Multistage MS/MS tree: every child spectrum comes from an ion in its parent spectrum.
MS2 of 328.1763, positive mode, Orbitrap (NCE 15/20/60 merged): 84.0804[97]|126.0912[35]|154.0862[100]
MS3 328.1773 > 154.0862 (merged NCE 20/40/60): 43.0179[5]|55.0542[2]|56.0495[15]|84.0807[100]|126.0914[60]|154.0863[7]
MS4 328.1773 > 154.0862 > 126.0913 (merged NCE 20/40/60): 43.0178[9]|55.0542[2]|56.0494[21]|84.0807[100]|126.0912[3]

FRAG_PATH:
C17H22N5O2+ -(C9H10N4)-> C8H12NO2+ -(CO)-> C7H12NO+
{"adduct": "[M+H]+", "formula": "C17H21N5O2", "smiles": "CC(=O)N1CCCCC1C(=O)NCc1cccc(-n2cncn2)c1"}
